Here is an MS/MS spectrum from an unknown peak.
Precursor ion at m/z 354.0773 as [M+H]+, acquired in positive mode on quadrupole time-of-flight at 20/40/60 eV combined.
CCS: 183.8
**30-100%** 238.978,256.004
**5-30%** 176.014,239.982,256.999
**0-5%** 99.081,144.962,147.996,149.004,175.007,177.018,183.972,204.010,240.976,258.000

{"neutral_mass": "353.0698", "fragments": "256.004 C10H8Cl2N3O+, 238.978 C10H5Cl2N2O+", "formula": "C16H17Cl2N3O2", "smiles": "CC1(NC(=O)c2ccn(-c3ccc(Cl)c(Cl)c3)n2)CCOCC1", "name": "1-(3,4-dichlorophenyl)-N-(4-methyloxan-4-yl)-1H-pyrazole-3-carboxamide"}
